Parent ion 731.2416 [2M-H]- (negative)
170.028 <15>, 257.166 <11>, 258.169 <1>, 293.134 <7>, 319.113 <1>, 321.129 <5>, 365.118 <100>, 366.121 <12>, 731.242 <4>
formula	C17H22N2O5S
fragments	170.028 C7H8NO2S-
smiles	CNS(=O)(=O)c1ccc(C(=O)N2C(C(=O)O)CC3CCCCC32)cc1
instrument	Bruker timsTOF Pro 2
collision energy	20/40/60 eV combined
ccs	253.6
